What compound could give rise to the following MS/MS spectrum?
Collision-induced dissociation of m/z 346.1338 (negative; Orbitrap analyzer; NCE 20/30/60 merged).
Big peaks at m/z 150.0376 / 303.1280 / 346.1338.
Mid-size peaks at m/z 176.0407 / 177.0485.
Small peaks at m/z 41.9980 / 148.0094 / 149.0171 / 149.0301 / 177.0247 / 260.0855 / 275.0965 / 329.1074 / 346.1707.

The [M-H]- assignment implies a neutral mass of 346.1338 + 1.0073 = 347.1411 Da.
Considering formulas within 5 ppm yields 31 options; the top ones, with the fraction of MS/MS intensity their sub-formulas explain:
C16H21N5O2S -1.5 ppm, 100%
C10H20F3N5O5 -1.7 ppm, 79%
C8H23ClFN9OS -2.3 ppm, 79%
C11H24F2N3O5P -3.1 ppm, 79%
C13H22FN5O3S -4.8 ppm, 98%
Selected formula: C16H21N5O2S (error -1.5 ppm, RDBE 9).
Annotated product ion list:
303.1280 C15H19N4OS-, loss of isocyanic acid (CHNO)
177.0485 C9H9N2S-, loss of C7H11N3O2
176.0407 C9H8N2S-, loss of C7H12N3O2
150.0376 C8H8NS-, loss of C8H12N4O2
41.9980 CNO-, loss of C15H20N4OS; cyanate
Rough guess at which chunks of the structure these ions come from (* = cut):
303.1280 *NC1CCN(CC(=O)Nc2sc3c(c2C#N)CCCC3)C1
177.0485 *Nc1sc2c(c1C#N)CCCC2
176.0407 *Nc1sc2c(c1C#N)CCCC2
150.0376 *Nc1sc2c(c1*)CCCC2
Pretty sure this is C(C(=O)Nc1sc2c(c1C#N)CCCC2)N1CCC(NC(N)=O)C1 - formula checks out as C16H21N5O2S.
